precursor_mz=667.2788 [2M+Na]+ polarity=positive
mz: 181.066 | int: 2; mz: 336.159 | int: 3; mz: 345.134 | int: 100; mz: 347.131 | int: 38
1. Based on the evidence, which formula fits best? C17H23ClN2O2
2. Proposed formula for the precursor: C34H46Cl2N4NaO4+
3. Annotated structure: CCCC(=O)Nc1ccc(Cl)c(C(=O)NC2CCCCC2)c1
4. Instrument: Bruker timsTOF Pro 2
5. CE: 20/40/60 eV combined
6. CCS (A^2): 256.9
